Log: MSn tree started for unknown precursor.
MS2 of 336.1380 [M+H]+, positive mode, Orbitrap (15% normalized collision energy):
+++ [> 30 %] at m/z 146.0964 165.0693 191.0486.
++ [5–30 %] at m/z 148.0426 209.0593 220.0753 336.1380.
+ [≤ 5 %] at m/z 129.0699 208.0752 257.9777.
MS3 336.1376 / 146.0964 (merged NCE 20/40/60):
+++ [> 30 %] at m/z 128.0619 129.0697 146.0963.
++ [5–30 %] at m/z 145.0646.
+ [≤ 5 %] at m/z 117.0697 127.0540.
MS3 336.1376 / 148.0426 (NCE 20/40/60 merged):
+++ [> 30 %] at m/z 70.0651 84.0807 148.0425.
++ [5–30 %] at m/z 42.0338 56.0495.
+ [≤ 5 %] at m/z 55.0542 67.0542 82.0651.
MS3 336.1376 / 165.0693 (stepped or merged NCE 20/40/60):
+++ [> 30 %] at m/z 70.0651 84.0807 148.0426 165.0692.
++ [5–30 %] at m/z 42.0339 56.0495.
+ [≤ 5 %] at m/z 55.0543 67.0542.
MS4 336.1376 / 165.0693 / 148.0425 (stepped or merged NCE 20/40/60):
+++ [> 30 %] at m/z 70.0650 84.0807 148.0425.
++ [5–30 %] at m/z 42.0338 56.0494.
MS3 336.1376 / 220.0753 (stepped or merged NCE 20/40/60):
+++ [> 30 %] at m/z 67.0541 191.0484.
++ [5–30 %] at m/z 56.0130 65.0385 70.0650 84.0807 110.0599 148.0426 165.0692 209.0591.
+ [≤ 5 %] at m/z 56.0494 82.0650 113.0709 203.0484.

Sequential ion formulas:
C16H22N3O3S+, minus C6H10N2O3S gives C10H12N+
C16H22N3O3S+, minus C11H12N2O gives C5H10NO2S+
C16H22N3O3S+, minus C11H9NO gives C5H13N2O2S+, minus H3N gives C5H10NO2S+
C16H22N3O3S+, minus C9H8 gives C7H14N3O3S+
1. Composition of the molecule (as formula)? C16H21N3O3S
2. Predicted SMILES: C(=O)(NC1C2Cc3ccccc3C21)N1CCCC1CS(N)(=O)=O
